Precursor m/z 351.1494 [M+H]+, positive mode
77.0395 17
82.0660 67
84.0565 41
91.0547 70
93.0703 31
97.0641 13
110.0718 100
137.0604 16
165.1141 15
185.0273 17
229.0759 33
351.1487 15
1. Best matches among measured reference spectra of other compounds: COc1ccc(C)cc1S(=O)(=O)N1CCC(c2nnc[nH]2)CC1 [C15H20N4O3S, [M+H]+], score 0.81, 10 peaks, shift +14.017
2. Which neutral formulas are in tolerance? C18H23ClF4 (-0.9 ppm), C13H20F6N2O2 (-2.2 ppm), C16H22N4O3S (+2.5 ppm), C14H27ClF3O2P (+9.1 ppm), C13H24ClFN6S (-9.8 ppm); 71 CHNOPSFCl formulas within 10 ppm
3. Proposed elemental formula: C16H22N4O3S
4. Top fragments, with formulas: 185.0273 C8H9O3S+; 165.1141 C8H13N4+; 110.0718 C5H8N3+; 93.0703 C7H9+; 91.0547 C7H7+; 84.0565 C3H6N3+; 82.0660 C5H8N+; 77.0395 C6H5+
5. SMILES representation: COc1ccc(C)cc1S(=O)(=O)N1CCC(c2nncn2C)CC1
6. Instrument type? Bruker timsTOF Pro 2
7. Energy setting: 40 eV
8. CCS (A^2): 179.8
